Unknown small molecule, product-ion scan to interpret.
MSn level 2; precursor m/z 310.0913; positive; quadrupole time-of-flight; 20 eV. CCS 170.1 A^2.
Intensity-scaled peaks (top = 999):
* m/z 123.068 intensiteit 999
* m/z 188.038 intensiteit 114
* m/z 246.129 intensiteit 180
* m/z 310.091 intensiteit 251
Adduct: [M+H]+
Neutral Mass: 309.0835
Precursor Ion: C15H17FNO3S+
Fragments: 188.038 C7H10NO3S+, 123.068 C7H9NO+
Formula: C15H16FNO3S
Rdbe: 8
Groups: benzene ring, pyridine, aryl fluoride
Smiles: CC(c1ccccc1F)S(=O)(=O)Cc1ccn(C)c(=O)c1
